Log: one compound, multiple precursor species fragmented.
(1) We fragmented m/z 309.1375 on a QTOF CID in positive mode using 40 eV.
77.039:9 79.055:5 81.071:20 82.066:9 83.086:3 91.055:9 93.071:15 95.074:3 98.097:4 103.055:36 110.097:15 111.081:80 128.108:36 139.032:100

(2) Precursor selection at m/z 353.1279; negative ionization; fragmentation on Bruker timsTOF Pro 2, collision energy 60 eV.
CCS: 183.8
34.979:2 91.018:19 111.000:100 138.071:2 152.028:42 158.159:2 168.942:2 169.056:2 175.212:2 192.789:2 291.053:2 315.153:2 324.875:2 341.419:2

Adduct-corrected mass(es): 308.1302 from 309.1375 as [M+H]+, 308.1297 from 353.1279 as [M+HCOO]-.
Elemental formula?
C16H21ClN2O2
Peak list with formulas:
from the [M+H]+ precursor, 139.032 C8H8Cl+; 128.108 C7H14NO+; 111.081 C7H11O+; 103.055 C8H7+; 81.071 C6H9+
Canonical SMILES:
CC(NC(=O)NC1CC12CCOCC2)c1ccc(Cl)cc1
